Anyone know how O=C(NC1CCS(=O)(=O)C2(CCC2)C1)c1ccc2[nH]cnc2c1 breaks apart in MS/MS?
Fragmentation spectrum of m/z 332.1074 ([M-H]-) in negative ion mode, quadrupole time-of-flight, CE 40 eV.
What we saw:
- low [≤ 5 %]: 116.0371 142.0400 198.0670 200.0818 238.0998
- mid [5–30 %]: 240.1141
- high [> 30 %]: 117.0459 160.0518 304.0774 332.1085
